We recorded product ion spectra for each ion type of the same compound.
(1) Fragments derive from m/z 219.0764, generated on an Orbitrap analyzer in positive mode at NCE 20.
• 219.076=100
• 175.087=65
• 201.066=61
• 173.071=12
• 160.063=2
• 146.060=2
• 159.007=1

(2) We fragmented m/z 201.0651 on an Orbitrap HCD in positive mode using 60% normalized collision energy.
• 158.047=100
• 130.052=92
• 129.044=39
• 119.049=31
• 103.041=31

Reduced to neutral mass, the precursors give 218.0691 from 219.0764 as [M+H]+; 218.0684 from 201.0651 as [M+H-H2O]+.
Which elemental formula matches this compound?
C11H10N2O3
Assign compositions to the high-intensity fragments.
from the [M+H-H2O]+ precursor, 158.047 C9H6N2O+; 130.052 C8H6N2+; 129.044 C8H5N2+
Output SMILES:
c1(=O)c2ccccc2c(CC(=O)O)nn1C
